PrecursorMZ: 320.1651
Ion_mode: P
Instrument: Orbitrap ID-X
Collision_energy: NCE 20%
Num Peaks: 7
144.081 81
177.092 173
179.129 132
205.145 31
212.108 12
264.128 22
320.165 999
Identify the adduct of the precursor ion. [M+H]+. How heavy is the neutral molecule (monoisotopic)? 319.1579. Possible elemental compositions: C14H21N7S (-0.3 ppm), C13H23ClFN5O (+1.0 ppm), C15H27Cl2N3 (-1.2 ppm); 16 CHNOPSFCl formulas within 5 ppm. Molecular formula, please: C14H21N7S. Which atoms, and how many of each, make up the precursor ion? C14H22N7S+. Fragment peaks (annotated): 205.145 C11H17N4+, 179.129 C9H15N4+. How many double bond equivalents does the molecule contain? 8. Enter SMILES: Cc1cc(N(C)C)nc(N2CCN(c3nnc(C)s3)CC2)n1.
